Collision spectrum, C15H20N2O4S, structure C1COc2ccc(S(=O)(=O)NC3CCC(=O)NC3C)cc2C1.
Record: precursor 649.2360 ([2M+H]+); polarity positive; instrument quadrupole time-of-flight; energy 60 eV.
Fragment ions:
105.070(3) "C8H9+"
133.065(30) "C9H9O+"
149.060(17)
161.072(13)
197.027(100) "C9H9O3S+"
Ion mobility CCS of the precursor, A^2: 247.5
